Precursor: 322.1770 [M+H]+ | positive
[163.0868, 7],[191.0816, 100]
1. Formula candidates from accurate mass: C16H29ClFNS (+1.2 ppm), C19H22F3N (-2.2 ppm), C16H23N3O4 (+2.7 ppm); 11 CHNOPSFCl formulas within 5 ppm
2. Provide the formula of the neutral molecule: C16H23N3O4
3. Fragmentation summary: 191.0816 C10H11N2O2+; 163.0868 C9H11N2O+
4. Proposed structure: CCC(C)C(NC(=O)Cn1nc2c(cc1=O)CCCC2)C(=O)O
5. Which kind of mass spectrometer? Orbitrap ID-X
6. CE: 20% (normalized)
